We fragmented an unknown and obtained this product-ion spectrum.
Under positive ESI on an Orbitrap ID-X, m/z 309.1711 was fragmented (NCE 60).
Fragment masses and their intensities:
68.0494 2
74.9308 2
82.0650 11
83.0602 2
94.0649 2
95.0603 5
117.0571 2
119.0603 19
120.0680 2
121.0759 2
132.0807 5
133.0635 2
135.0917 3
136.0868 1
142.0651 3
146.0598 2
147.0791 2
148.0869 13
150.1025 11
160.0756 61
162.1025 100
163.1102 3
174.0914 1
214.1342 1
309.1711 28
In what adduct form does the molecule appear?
[M+H]+
Which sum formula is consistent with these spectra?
C18H20N4O
SMILES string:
c1(=O)cccc2n1CC1CC2CN(c2ccnc(C3CC3)n2)C1
